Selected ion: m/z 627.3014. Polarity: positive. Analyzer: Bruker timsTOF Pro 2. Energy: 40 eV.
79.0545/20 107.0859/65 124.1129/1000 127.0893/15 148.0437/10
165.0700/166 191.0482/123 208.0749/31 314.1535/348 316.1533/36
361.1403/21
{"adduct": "[2M+H]+", "formula": "C14H23N3O3S", "rdbe": "5", "smiles": "O=C(NCCN1CCCS1(=O)=O)NC1C2C3CCC(C3)C12"}
